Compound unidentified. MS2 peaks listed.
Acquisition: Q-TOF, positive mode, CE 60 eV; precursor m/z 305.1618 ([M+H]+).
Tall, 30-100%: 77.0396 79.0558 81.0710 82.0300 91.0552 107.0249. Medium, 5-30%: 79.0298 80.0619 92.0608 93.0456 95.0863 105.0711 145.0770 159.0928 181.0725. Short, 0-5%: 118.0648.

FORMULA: C15H20N4O3
SMILES: Cn1c(N2CCCC23CCOCC3)c(C#N)c(=O)n(C)c1=O
